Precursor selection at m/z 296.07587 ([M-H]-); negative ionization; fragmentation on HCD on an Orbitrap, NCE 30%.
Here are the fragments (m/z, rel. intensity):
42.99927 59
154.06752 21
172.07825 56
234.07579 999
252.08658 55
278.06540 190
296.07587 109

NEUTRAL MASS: 297.0842
PRECURSOR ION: C12H15BNO5S-
FRAGMENTS: 278.06540 C12H13BNO4S-; 252.08658 C11H15BNO3S-; 234.07579 C11H13BNO2S-; 172.07825 C6H11BNO4-; 42.99927 BO2-
NEUTRAL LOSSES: H2O (water) to 278.06540; CO2 (carbon dioxide) to 252.08658
FORMULA: C12H16BNO5S
RDBE: 6
GROUPS: carboxylic acid, amide, thiophene
NAME: Vaborbactam
SMILES: O=C(O)CC1CCC(NC(=O)Cc2cccs2)B(O)O1
